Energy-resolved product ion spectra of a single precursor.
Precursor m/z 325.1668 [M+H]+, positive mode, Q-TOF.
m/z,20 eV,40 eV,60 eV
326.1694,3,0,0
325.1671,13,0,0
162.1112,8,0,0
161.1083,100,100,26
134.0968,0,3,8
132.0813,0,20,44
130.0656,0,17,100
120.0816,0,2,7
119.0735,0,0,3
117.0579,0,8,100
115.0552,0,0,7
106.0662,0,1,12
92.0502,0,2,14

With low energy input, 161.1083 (C10H13N2+) is the prominent product ion; with high energy input, 117.0579 (C8H7N+) is.
{"fragments": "161.1083 C10H13N2+, 132.0813 C9H10N+, 130.0656 C9H8N+, 117.0579 C8H7N+, 106.0662 C7H8N+, 92.0502 C6H6N+", "formula": "C18H20N4O2", "smiles": "Cc1cc(-c2nnc(CN3CCC(c4cccnc4)C3)o2)c(C)o1"}
